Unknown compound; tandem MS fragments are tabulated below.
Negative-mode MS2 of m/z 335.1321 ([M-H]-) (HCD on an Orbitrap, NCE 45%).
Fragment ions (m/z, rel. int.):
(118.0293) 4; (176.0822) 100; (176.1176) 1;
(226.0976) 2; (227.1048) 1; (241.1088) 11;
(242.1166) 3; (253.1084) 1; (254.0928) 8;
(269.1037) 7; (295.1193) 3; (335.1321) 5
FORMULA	C16H18F2N4O2
GROUPS	amide, pyridine, pyrazole
SMILES	O=C(Nc1cc(C2CCCC2)[nH]n1)c1ccc(OCC(F)F)nc1
